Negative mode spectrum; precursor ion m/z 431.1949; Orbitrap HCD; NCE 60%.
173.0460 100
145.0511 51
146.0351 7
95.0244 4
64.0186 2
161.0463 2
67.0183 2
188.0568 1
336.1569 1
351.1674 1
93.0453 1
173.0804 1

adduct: [M-H]-
neutral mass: 432.2022
formula: C22H24N8O2
rdbe: 15
smiles: c1ccoc1CNc1ccc2nnc(CCC(=O)N3CCN(c4ccccn4)CC3)n2n1
